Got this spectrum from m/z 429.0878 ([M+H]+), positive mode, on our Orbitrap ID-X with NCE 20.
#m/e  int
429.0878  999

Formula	C21H18Cl2N4O2
Precursor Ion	C21H19Cl2N4O2+
Rdbe	14
